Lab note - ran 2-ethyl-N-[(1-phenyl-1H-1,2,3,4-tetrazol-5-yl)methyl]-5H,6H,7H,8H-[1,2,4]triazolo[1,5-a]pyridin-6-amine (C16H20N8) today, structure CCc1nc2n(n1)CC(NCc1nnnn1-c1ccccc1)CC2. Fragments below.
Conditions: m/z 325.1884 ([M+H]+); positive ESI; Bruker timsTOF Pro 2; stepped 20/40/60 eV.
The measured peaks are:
68.050 | 42 [C4H6N+]
77.039 | 63 [C6H5+]
82.065 | 39 [C5H8N+]
104.050 | 40
119.061 | 61 [C7H7N2+]
124.087 | 141 [C6H10N3+]
131.061 | 247 [C8H7N2+]
148.087 | 47 [C8H10N3+]
150.103 | 508 [C8H12N3+]
167.129 | 46 [C8H15N4+]
179.130 | 1000 [C9H15N4+]
325.189 | 163 [C16H21N8+]
Ion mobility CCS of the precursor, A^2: 175.3
